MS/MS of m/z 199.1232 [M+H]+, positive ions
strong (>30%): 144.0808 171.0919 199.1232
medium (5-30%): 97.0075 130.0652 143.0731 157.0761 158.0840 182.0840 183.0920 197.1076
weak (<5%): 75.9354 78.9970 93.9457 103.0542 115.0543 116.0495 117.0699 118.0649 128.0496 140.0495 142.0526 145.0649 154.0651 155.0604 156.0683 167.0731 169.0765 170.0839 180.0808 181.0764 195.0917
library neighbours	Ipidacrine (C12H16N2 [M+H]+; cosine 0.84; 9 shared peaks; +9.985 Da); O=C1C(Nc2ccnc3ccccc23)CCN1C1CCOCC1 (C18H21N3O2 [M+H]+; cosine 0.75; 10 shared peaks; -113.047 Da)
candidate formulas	C13H14N2 (+1.1 ppm), C10H15FN2O (-4.6 ppm)
formula	C13H14N2
class	Quinolines and derivatives / Benzoquinolines
groups	benzene ring; pyridine
smiles	Nc1c2c(nc3ccccc13)CCCC2
name	Tacrine
instrument	Orbitrap ID-X
collision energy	NCE 75
